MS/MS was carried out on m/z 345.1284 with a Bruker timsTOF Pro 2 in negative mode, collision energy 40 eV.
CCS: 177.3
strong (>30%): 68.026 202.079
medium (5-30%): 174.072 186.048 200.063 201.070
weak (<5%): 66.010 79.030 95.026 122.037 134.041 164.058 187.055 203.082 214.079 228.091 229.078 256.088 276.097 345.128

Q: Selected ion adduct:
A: [M-H]-
Q: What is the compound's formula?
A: C16H16F2N6O
Q: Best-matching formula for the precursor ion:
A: C16H15F2N6O-
Q: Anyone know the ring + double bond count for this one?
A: 11
Q: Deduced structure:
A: c1(F)ccc(F)cc1Cn1ncc(C)c1NC(=O)CCn1cncn1
